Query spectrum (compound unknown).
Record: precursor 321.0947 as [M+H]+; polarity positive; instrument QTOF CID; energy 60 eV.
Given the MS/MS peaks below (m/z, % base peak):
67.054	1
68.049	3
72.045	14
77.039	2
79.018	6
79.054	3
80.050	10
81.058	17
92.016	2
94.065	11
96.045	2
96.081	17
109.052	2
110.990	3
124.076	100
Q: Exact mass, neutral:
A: 320.0864
Q: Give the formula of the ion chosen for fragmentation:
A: C12H21N2O4S2+
Q: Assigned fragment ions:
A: 81.058 C5H7N+, 80.050 C5H6N+, 72.045 C3H6NO+
Q: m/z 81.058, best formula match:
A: C5H7N+
Q: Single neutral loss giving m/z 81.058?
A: C7H14NO4S2
Q: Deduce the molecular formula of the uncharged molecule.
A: C12H20N2O4S2
Q: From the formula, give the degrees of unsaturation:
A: 4
Q: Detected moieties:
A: amide; sulfonamide; thioether; furan
Q: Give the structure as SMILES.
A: C(SCC(=O)NCCC)c1ccc(S(=O)(=O)N(C)C)o1
